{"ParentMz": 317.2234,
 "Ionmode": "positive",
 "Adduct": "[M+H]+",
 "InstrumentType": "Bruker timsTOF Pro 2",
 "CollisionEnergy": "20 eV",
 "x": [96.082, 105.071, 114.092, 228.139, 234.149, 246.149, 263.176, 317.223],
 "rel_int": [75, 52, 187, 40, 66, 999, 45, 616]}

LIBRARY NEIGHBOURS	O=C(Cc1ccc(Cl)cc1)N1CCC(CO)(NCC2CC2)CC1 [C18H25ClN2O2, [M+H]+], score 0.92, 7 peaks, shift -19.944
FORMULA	C19H28N2O2
PRECURSOR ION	C19H29N2O2+
FRAGMENTS	246.149 C15H20NO2+; 114.092 C6H12NO+; 96.082 C6H10N+
GROUPS	amide; alcohol; secondary amine; benzene ring; piperidine
SMILES	CC(C(=O)N1CCC(CO)(NCC2CC2)CC1)c1ccccc1
